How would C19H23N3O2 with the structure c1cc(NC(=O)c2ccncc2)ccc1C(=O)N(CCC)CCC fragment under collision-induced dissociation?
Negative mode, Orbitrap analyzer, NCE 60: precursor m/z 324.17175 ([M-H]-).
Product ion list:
#mz, RelativeIntensity, Ion
41.99802, 100.0, CNO-
78.03429, 40.4, C5H4N-
92.04995, 60.9, C6H6N-
118.02915, 22.0, C7H4NO-
122.02409, 23.4, 
196.06325, 40.4, C12H8N2O-
203.08168, 12.5, C11H11N2O2-
210.07887, 15.0, 
215.08156, 8.2, C12H11N2O2-
220.13336, 3.7, 
245.12840, 7.2, C14H17N2O2-
252.07693, 35.4, C14H10N3O2-
266.09239, 5.5, C15H12N3O2-
282.12368, 6.4, C16H16N3O2-
294.12389, 22.9, C17H16N3O2-
324.17086, 23.6, C19H22N3O2-
